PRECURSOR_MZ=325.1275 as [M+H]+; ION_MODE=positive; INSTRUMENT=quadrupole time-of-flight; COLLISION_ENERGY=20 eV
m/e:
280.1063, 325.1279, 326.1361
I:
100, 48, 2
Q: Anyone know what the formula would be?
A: C15H15F3N4O
Q: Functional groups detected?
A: amide; secondary amine; benzene ring; pyridine; piperazine; trifluoromethyl
Q: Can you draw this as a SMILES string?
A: NC(=O)C1CN(c2cc(C(F)(F)F)nc3ccccc23)CCN1
